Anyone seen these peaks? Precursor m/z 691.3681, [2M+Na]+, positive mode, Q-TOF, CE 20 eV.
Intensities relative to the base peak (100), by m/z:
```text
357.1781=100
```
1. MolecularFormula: C18H26N2O4
2. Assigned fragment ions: 357.1781 C18H26N2NaO4+
